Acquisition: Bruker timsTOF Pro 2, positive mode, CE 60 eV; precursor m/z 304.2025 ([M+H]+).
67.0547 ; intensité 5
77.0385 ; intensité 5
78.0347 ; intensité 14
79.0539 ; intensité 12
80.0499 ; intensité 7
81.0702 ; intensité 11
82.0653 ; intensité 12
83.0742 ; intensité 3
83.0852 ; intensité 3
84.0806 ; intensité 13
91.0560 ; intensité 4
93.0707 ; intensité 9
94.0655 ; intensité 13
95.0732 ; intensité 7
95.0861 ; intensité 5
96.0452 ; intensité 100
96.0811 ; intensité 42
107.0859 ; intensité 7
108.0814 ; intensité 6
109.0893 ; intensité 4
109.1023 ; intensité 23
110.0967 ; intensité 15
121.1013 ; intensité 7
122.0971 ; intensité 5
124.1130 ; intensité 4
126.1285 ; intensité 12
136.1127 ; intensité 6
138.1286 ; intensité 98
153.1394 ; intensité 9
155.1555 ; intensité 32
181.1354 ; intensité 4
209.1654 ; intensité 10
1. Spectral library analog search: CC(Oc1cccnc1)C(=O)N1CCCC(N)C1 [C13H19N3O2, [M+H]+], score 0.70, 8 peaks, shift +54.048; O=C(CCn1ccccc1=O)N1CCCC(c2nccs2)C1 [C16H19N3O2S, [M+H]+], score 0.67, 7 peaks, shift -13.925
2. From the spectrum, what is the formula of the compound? C17H25N3O2
3. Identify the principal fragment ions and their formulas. 138.1286 C9H16N+, 96.0811 C6H10N+, 96.0452 C5H6NO+
4. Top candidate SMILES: CC1CC2(CCNCC2)CN1C(=O)CCn1ccccc1=O
